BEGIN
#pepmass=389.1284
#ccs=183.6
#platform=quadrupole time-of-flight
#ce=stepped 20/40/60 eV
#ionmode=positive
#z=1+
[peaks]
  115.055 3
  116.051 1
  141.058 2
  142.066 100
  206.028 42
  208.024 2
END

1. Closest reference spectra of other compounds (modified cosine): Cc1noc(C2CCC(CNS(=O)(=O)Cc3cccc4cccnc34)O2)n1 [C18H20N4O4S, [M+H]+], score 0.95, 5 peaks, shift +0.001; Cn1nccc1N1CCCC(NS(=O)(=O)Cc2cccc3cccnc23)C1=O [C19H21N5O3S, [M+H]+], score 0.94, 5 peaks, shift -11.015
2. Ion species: [M+H]+
3. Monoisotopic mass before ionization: 388.1205
4. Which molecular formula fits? C18H20N4O4S
5. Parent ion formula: C18H21N4O4S+
6. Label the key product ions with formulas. 206.028 C10H8NO2S+; 142.066 C10H8N+
7. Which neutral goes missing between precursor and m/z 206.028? C8H13N3O2
8. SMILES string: CCc1nnc(C2CN(S(=O)(=O)Cc3cccc4cccnc34)CCO2)o1
